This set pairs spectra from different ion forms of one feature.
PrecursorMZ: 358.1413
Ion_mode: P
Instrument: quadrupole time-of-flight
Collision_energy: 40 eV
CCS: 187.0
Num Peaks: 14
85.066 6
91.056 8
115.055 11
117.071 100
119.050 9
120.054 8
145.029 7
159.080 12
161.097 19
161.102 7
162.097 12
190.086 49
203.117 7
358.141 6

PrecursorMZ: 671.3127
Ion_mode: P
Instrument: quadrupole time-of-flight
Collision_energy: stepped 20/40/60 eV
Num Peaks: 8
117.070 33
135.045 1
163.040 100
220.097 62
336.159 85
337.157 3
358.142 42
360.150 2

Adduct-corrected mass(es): 335.1521 from 358.1413 as [M+Na]+, 335.1527 from 671.3127 as [2M+H]+.
Formula	C21H21NO3
Fragments	from the [M+Na]+ precursor, 159.080 C11H11O+; 119.050 C8H7O+; 117.071 C9H9+; 115.055 C9H7+; 91.056 C7H7+
Smiles	O=C(O)Cc1cccc(C(=O)N(C2CC2)C2CCc3ccccc32)c1
Name	2-{3-[cyclopropyl(2,3-dihydro-1H-inden-1-yl)carbamoyl]phenyl}acetic acid
